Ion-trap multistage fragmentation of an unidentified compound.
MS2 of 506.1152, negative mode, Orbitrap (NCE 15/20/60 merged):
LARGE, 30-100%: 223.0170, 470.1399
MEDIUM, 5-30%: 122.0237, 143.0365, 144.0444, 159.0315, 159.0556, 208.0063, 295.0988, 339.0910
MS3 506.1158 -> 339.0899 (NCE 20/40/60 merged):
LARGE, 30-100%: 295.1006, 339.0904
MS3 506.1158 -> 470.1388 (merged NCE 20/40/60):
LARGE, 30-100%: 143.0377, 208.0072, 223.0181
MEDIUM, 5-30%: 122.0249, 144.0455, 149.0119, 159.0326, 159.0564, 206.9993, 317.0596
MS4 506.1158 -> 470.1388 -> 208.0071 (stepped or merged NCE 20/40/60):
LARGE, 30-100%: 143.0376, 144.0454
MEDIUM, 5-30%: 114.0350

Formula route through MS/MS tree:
C23H25ClN3O6S- -(ClH)-> C23H24N3O6S- -(C14H18N2O3)-> C9H6NO3S-
State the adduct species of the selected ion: [M+Cl]-
From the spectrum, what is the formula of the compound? C23H25N3O6S
Identify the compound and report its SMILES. COc1ccc(NC(=O)C2CCN(S(=O)(=O)c3ccc4[nH]c(=O)ccc4c3)CC2)c(OC)c1
